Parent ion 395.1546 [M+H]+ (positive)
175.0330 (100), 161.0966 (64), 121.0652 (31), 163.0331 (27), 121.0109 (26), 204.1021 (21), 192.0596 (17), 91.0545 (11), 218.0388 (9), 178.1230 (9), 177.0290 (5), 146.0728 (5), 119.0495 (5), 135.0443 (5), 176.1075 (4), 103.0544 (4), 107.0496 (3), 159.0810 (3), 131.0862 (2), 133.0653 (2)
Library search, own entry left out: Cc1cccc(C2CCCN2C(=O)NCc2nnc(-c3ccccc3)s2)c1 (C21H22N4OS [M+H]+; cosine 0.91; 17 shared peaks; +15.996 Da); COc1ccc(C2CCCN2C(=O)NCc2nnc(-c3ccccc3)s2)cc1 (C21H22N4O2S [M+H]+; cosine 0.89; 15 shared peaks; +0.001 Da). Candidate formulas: C18H23FN4O3S (-0.4 ppm), C21H22N4O2S (+2.5 ppm), C11H23F4N6O3P (-8.2 ppm), C21H27FO2S2 (+9.3 ppm); 143 CHNOPSFCl formulas within 10 ppm. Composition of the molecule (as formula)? C21H22N4O2S. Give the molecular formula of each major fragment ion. 204.1021 C12H14NO2+, 175.0330 C9H7N2S+, 163.0331 C8H7N2S+, 161.0966 C11H13O+, 121.0652 C8H9O+. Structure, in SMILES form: COc1ccccc1C1CCCN1C(=O)NCc1nnc(-c2ccccc2)s1. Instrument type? Bruker timsTOF Pro 2. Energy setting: 40 eV. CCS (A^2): 196.8.
